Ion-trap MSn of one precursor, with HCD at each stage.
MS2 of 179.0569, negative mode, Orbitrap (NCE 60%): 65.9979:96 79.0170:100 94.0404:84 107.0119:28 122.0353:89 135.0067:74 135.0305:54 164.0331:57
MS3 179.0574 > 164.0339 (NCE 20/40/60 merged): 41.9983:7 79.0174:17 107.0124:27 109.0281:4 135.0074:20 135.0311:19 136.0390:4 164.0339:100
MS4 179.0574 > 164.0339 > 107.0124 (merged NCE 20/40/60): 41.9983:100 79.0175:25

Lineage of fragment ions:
C7H7N4O2- -(CH3)-> C6H4N4O2- -(C2H3NO)-> C4HN3O-
Question: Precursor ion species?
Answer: [M-H]-
Question: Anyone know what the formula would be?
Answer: C7H8N4O2
Question: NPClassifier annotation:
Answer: Alkaloids; Pseudoalkaloids; Purine alkaloids
Question: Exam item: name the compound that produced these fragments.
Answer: theophylline
Question: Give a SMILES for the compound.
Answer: Cn1c(=O)c2[nH]cnc2n(C)c1=O
Question: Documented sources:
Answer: Paullinia cupana, Ilex paraguariensis and 13 more
